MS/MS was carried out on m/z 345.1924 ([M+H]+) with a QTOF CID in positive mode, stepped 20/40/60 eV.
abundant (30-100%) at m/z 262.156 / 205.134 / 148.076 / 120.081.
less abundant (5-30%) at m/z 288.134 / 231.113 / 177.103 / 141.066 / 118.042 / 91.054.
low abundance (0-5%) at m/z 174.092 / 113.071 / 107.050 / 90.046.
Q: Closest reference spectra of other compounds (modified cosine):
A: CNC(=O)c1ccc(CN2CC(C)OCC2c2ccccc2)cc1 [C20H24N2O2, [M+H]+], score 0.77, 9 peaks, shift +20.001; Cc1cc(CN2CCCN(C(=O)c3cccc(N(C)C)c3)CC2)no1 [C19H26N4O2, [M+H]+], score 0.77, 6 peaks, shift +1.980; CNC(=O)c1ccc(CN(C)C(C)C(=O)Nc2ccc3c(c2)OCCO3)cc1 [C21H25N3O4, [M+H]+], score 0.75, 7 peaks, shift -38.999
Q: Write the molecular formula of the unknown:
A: C18H24N4O3
Q: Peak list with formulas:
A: 288.134 C15H18N3O3+; 262.156 C14H20N3O2+; 205.134 C12H17N2O+; 177.103 C10H13N2O+; 148.076 C9H10NO+; 141.066 C6H9N2O2+; 120.081 C8H10N+; 91.054 C7H7+
Q: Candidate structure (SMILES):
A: CNC(=O)c1ccc(CN(C(=O)CNC(=O)NC2CC2)C2CC2)cc1
Q: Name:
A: 4-({N-cyclopropyl-2-[(cyclopropylcarbamoyl)amino]acetamido}methyl)-N-methylbenzamide
